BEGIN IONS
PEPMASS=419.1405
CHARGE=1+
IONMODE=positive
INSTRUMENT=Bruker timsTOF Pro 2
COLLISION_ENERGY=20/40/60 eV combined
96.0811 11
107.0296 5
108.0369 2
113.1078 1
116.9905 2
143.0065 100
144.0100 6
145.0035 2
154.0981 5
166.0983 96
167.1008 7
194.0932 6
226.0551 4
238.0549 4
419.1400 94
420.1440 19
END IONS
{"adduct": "[M+H]+", "neutral_mass": "418.1320", "precursor_ion": "C19H21ClFN6O2+", "fragments": "238.0549 C11H10ClFN3+, 226.0551 C10H10ClFN3+, 194.0932 C9H12N3O2+, 143.0065 C7H5ClF+, 107.0296 C7H4F+", "formula": "C19H20ClFN6O2", "rdbe": "12", "groups": "amide; benzene ring; pyrazole; aryl fluoride; aryl chloride", "smiles": "O=C(Cn1nc2n(c1=O)CCCCC2)Nc1ccnn1Cc1ccc(Cl)c(F)c1"}
